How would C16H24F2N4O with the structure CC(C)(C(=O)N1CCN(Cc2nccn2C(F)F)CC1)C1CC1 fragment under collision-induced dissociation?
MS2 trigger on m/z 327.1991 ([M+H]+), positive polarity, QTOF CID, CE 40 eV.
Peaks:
Large [> 30 %]: m/z 83.0861	99.0923	209.1652
Medium [5–30 %]: m/z 131.0420	181.1711
Small [≤ 5 %]: m/z 97.0763	125.0717	154.1233
CCS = 175.4
